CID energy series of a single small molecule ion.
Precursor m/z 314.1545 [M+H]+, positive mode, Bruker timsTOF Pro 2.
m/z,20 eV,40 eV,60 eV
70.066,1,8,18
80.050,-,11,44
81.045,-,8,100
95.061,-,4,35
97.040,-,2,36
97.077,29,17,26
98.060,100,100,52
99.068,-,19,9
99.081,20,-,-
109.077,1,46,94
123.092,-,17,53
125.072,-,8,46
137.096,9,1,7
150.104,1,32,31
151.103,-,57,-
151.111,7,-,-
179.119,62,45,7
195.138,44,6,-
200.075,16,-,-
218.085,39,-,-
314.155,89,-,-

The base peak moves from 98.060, C5H8NO+, at the lowest energy to 81.045, C4H5N2+, at the highest.
Q: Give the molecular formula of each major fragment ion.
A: 218.085 C9H16NO3S+, 200.075 C9H14NO2S+, 179.119 C10H15N2O+, 150.104 C8H12N3+, 125.072 C6H9N2O+, 123.092 C7H11N2+, 109.077 C6H9N2+, 99.068 C5H9NO+
Q: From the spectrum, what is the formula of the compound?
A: C14H23N3O3S
Q: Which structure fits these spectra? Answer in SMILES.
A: C(C)n1cc(C2OCCCC2NS(=O)(=O)CCC=C)cn1
Q: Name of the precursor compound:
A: rac-N-[(2R,3S)-2-(1-ethyl-1H-pyrazol-4-yl)oxan-3-yl]but-3-ene-1-sulfonamide
